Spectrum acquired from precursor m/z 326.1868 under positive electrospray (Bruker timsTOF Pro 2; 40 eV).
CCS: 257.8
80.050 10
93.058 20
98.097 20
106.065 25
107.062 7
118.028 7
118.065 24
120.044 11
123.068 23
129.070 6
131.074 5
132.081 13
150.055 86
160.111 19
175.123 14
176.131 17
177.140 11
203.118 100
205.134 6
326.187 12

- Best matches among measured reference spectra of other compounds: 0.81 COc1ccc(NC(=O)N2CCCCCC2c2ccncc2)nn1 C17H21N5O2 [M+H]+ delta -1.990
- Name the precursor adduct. [M+H]+
- Mass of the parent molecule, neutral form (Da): 325.1790
- Which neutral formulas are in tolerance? C10H25FN7O2P (+1.2 ppm), C14H26F3N3S (-1.3 ppm), C19H23N3O2 (+1.5 ppm); 27 CHNOPSFCl formulas within 10 ppm
- Assigned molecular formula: C19H23N3O2
- Best-matching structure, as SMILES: COc1ccc(CC(=O)N2CCCCCC2c2ccncc2)nc1
